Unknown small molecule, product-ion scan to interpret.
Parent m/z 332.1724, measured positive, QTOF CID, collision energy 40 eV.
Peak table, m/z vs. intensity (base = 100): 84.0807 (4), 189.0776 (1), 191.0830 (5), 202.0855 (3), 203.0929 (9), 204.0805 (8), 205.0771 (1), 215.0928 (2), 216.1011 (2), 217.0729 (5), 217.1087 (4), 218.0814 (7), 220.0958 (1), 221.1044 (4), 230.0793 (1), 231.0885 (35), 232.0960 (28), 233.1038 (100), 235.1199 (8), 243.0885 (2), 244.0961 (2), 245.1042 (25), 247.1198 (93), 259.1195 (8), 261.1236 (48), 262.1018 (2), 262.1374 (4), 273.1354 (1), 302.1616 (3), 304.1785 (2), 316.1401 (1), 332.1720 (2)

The [M+H]+ assignment implies a neutral mass of 332.1724 - 1.0073 = 331.1651 Da.
At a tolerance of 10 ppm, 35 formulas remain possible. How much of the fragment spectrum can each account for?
C16H21N5O3 +2.1 ppm, 96%
C16H29NO2S2 +3.5 ppm, 94%
C11H22ClN9O +4.6 ppm, 92%
C10H22N9O2P +5.2 ppm, 93%
A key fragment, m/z 191.0830, matches C10H11N2O2+ derived from C16H21N5O3 and has no counterpart in C16H29NO2S2.
On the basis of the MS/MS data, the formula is C16H21N5O3 (+2.1 ppm; 9 rings and double bonds).
Interpreting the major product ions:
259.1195 C13H15N4O2+, loss of C3H7NO
247.1198 C12H15N4O2+, loss of C4H7NO
245.1042 C12H13N4O2+, loss of C4H9NO
235.1199 C11H15N4O2+, loss of C5H7NO
233.1038 C11H13N4O2+, loss of C5H9NO
231.0885 C11H11N4O2+, loss of C5H11NO
203.0929 C10H11N4O+, loss of C6H11NO2
Likely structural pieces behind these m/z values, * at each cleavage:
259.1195 *CCN(C*)c1nc(N)c2cc(OC)c(OC)cc2n1
Correct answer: CCN1CCN(c2nc(N)c3cc(OC)c(OC)cc3n2)CC1=O with formula C16H21N5O3
